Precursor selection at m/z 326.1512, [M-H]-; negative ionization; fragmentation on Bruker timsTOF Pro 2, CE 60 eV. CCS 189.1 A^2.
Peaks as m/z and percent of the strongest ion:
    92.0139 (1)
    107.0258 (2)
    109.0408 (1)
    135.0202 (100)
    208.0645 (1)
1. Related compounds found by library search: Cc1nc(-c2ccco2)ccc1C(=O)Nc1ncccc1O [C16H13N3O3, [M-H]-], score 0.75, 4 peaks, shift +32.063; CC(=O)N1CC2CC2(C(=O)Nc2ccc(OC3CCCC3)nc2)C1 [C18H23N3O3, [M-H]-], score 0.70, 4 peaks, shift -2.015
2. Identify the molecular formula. C18H21N3O3
3. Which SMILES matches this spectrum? O=C(Nc1ncccc1OC(C)C)c1ccc(CNC(C)=O)cc1
